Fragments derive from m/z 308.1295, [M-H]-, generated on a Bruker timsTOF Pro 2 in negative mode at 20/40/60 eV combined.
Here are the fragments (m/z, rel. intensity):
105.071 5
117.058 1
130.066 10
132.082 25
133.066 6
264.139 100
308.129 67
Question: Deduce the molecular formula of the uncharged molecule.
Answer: C19H19NO3
Question: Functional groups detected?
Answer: carboxylic acid; amide; benzene ring
Question: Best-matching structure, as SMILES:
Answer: CC(C(=O)N1CCc2c(cccc2C(=O)O)C1)c1ccccc1
Question: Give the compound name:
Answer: 2-[(2R)-2-phenylpropanoyl]-1,2,3,4-tetrahydroisoquinoline-5-carboxylic acid
